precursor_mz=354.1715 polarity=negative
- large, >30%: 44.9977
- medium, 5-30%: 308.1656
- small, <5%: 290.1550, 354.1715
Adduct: [M+HCOO]-
Formula: C20H23NO2
Fragments: 308.1656 C20H22NO2-; 290.1550 C20H20NO-
Neutral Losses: CH2O2 (formic acid from the adduct) to 308.1656
Smiles: Cc1cccc(CC(=O)NCC2(O)CCc3ccccc3C2)c1
Instrument: Orbitrap ID-X
Collision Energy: NCE 15%
